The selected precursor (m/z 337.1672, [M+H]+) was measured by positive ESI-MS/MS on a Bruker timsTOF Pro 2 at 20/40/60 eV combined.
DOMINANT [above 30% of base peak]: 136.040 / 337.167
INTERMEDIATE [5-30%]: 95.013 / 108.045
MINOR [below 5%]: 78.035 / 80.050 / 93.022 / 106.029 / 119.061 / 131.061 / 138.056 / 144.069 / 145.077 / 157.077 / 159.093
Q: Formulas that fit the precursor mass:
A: C19H20N4O2 (+3.9 ppm), C11H21F5N4O2 (+4.3 ppm), C11H24N6O4S (+5.8 ppm), C24H20N2 (-8.1 ppm), C9H24N10S2 (-8.2 ppm); 41 CHNOPSFCl formulas within 10 ppm
Q: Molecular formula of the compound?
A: C19H20N4O2
Q: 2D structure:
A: c1nc(OC)ccc1C(=O)N1CCC(c2c[nH]c3ncccc23)CC1
